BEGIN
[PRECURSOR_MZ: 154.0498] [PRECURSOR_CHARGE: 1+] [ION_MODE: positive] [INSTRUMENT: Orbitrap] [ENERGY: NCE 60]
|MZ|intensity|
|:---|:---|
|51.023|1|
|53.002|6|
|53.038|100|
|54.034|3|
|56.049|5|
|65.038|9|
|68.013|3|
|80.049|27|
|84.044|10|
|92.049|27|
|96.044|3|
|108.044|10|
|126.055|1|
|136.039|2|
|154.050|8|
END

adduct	[M+H]+
neutral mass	153.0426
candidate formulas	C7H7NO3 (-0.5 ppm), C5H9F2NS (+1.0 ppm)
formula	C7H7NO3
precursor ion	C7H8NO3+
fragments	108.044 C6H6NO+; 92.049 C6H6N+; 80.049 C5H6N+
smiles	Cc1c[nH]cc(C(=O)O)c1=O
